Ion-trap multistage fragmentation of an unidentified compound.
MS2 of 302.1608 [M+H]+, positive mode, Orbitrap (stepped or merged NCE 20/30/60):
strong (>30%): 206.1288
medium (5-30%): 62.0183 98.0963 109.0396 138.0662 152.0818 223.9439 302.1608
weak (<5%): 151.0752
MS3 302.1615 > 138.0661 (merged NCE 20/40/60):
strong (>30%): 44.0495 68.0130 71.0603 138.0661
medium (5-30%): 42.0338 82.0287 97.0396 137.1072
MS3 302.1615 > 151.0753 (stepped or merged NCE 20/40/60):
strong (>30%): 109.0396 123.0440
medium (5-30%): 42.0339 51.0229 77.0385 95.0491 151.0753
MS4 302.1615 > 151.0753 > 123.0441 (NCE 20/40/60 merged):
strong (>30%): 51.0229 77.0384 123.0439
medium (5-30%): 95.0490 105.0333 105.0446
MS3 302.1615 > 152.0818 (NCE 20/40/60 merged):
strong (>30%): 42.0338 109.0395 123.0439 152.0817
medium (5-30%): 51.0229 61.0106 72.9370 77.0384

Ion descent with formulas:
C15H20N5O2+ -(C9H12N2O)-> C6H8N3O+
C15H20N5O2+ -(C8H10N2O)-> C7H10N3O+
Provide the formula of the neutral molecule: C15H19N5O2. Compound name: 3-methyl-6-{4-[(pyrazin-2-yloxy)methyl]piperidin-1-yl}-3,4-dihydropyrimidin-4-one. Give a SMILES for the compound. Cn1cnc(N2CCC(COc3cnccn3)CC2)cc1=O.
